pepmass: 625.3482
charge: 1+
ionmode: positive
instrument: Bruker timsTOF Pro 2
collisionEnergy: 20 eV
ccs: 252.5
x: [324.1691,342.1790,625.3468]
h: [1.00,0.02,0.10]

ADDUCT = [2M+Na]+
FORMULA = C17H23N3O2
FRAGMENTS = 324.1691 C17H23N3NaO2+
